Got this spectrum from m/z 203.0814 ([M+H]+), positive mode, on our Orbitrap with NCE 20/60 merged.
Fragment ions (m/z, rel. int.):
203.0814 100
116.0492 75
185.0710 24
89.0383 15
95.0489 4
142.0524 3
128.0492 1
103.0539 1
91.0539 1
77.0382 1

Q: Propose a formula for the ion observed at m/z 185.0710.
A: C11H9N2O+
Q: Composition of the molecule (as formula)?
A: C11H10N2O2
Q: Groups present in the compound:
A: carboxylic acid; benzene ring; pyrazole
Q: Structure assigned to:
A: 1-Methyl-5-phenyl-1H-pyrazole-3-carboxylic acid
Q: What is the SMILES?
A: Cn1nc(C(=O)O)cc1-c1ccccc1
